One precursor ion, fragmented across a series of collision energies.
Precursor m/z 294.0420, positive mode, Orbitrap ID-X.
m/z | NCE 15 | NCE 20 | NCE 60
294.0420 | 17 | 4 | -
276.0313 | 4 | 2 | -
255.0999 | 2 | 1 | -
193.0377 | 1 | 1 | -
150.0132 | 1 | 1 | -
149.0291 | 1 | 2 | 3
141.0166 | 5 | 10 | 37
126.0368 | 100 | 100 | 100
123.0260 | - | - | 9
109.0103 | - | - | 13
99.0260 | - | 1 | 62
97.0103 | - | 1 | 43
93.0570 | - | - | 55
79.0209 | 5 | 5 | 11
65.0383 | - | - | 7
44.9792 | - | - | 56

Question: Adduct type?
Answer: [M+H-H2O]+
Question: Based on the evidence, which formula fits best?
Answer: C14H14FNO2S2
Question: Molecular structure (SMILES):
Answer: O=C(CSc1ccc(F)cc1)NCC(O)c1ccsc1
